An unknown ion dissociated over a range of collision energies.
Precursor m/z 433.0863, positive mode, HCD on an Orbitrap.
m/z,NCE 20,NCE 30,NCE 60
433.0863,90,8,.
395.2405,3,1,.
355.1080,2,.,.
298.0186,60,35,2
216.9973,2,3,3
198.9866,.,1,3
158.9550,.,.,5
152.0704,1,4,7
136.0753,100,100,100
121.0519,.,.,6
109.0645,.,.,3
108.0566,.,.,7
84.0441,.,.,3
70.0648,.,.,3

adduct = [M+H]+
fragments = 298.0186 C11H13BrN3O2+, 136.0753 C8H10NO+
formula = C19H21BrN4O3
smiles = COc1ccc(N2CC(C(=O)N3CC(Cn4cc(Br)cn4)C3)CC2=O)cc1
